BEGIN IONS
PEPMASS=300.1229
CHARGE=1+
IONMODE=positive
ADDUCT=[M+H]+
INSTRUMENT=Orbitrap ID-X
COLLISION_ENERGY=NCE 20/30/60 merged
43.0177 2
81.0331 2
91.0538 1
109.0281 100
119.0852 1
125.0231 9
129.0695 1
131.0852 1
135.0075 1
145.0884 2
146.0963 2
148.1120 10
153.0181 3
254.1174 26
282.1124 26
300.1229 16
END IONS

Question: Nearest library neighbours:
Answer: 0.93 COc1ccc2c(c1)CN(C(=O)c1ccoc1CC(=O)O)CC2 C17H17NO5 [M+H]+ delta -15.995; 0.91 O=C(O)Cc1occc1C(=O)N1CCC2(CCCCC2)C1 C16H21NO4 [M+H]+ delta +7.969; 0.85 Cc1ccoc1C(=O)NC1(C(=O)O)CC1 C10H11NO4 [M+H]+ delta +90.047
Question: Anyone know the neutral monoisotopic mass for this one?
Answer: 299.1158
Question: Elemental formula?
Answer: C17H17NO4
Question: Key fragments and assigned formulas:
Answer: 282.1124 C17H16NO3+; 254.1174 C16H16NO2+; 148.1120 C10H14N+; 125.0231 C6H5O3+; 109.0281 C6H5O2+
Question: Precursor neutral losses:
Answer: H2O (water) to 282.1124, CH2O2 (formic acid (or H2O + CO)) to 254.1174
Question: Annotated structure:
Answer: O=C(O)Cc1occc1C(=O)N1CCc2ccccc2CC1
